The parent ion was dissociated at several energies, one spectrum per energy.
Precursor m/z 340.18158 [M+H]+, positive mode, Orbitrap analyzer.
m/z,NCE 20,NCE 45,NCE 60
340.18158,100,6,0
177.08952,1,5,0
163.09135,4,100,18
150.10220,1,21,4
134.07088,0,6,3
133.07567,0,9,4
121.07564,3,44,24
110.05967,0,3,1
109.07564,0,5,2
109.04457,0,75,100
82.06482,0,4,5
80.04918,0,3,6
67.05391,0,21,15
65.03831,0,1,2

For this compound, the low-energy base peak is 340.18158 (C20H23FN3O+) and the high-energy base peak is 109.04457 (C7H6F+).
fragments	163.09135 C11H12F+, 150.10220 C8H12N3+, 121.07564 C7H9N2+, 109.04457 C7H6F+, 67.05391 C5H7+
formula	C20H22FN3O
smiles	Cc1ncc2c(n1)CCN(C(=O)C1(c3cccc(F)c3)CCCC1)C2
